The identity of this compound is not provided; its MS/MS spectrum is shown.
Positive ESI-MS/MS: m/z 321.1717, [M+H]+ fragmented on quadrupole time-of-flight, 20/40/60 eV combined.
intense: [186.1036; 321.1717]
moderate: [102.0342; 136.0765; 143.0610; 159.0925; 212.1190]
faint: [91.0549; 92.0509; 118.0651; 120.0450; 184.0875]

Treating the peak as [M+H]+ leaves a neutral of 321.1717 - 1.0073 = 320.1644 Da.
30 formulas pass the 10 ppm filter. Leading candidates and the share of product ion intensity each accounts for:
C16H21FN4O2 -1.3 ppm, 100%
C19H20N4O +2.2 ppm, 99%
C17H25N2O2P -2.9 ppm, 99%
C16H24N4OS -8.3 ppm, 99%
Tied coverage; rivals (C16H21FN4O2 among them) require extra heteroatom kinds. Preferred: C19H20N4O, +2.2 ppm, RDBE 12.
Key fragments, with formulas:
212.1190 C13H14N3+, loss of C6H7NO
186.1036 C11H12N3+, loss of C8H9NO
159.0925 C10H11N2+, loss of C9H10N2O
143.0610 C9H7N2+, loss of C10H14N2O
136.0765 C8H10NO+, loss of C11H11N3
102.0342 C7H4N+, loss of C12H17N3O
The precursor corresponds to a C19H20N4O species with structure Cc1nc2ccccc2nc1N1CCN(c2ccccc2O)CC1.
